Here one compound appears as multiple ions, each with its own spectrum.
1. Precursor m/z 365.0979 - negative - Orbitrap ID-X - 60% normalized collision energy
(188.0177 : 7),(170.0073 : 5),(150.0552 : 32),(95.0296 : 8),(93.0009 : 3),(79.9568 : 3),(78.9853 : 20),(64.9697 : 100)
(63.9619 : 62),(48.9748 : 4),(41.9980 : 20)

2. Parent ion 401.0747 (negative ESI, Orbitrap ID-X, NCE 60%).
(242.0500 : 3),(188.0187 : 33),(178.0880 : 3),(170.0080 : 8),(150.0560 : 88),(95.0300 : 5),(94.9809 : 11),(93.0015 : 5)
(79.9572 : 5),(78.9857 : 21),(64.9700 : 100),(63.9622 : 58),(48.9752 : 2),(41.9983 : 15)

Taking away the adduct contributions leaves 366.1052 from 365.0979 as [M-H]-, 366.1053 from 401.0747 as [M+Cl]-.
- Write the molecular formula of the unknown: C17H19FN2O4S
- Assigned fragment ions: from the [M+Cl]- precursor, 188.0187 C7H7FNO2S-; 150.0560 C8H8NO2-; 78.9857 CH3O2S-; 64.9700 HO2S-; 63.9622 O2S-
- Proposed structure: COc1cccc(C(=O)NCCS(=O)(=O)NCc2ccc(F)cc2)c1
